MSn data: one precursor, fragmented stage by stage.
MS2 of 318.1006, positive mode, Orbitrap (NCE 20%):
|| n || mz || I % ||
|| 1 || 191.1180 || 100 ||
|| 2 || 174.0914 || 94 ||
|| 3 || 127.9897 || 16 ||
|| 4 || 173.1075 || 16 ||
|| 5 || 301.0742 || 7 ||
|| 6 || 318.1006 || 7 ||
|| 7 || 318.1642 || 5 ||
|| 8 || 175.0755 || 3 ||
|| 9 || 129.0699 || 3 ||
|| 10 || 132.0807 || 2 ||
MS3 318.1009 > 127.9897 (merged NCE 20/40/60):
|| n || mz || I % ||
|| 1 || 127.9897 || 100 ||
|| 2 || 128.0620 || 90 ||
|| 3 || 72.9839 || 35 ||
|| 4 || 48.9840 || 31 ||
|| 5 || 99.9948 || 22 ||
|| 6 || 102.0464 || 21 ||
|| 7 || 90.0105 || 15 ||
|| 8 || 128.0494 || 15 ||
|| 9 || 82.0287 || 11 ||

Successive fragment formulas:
C16H17ClN3O2+ -(C11H14N2O)-> C5H3ClNO+
Ionization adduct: [M+H]+
Best-fit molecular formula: C16H16ClN3O2
Predicted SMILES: O=C1CCC(NC(=O)c2cc(Cl)c[nH]2)C(c2ccccc2)N1
